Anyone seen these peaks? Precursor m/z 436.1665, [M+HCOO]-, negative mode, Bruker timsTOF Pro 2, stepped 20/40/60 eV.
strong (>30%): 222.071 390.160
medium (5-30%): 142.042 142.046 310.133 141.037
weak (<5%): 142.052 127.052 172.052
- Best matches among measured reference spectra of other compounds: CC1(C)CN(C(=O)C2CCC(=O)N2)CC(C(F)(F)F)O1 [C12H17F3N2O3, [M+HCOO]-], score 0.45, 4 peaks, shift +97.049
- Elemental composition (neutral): C18H25N5O3S
- Precursor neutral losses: CH2O2 (formic acid from the adduct) to 390.160
- Structure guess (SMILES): CC(C)c1nnc(SCCCN2C(=O)NC(C)(C)C2=O)n1Cc1ccco1
